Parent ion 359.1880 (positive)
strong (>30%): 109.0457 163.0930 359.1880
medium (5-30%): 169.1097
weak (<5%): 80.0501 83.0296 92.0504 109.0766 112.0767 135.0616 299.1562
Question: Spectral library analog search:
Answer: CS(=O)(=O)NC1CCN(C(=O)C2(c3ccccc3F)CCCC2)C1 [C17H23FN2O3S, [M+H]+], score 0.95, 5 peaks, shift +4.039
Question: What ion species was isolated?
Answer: [M+H]+
Question: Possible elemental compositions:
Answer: C19H23FN4O2 (+0.6 ppm), C21H27ClN2O (-1.3 ppm), C11H22N10O4 (-5.1 ppm); 58 CHNOPSFCl formulas within 10 ppm
Question: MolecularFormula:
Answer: C19H23FN4O2
Question: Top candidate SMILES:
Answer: COC1CN(C(=O)C2(c3cccc(F)c3)CCCC2)CC1c1c[nH]nn1
Question: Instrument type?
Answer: Bruker timsTOF Pro 2
Question: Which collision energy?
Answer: stepped 20/40/60 eV
Question: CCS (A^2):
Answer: 180.5
